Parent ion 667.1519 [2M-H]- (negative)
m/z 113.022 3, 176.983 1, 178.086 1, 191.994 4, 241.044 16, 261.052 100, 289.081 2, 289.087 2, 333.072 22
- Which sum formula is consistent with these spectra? C13H16F2N2O4S
- What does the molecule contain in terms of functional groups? carboxylic acid, tertiary amine, sulfonamide, benzene ring, piperazine, aryl fluoride
- Enter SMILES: O=C(O)CCN1CCN(S(=O)(=O)c2cc(F)ccc2F)CC1
- What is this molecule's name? 3-[4-(2,5-difluorobenzenesulfonyl)piperazin-1-yl]propanoic acid
- Instrument: Bruker timsTOF Pro 2
- Collision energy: 60 eV
- Collision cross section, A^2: 224.6
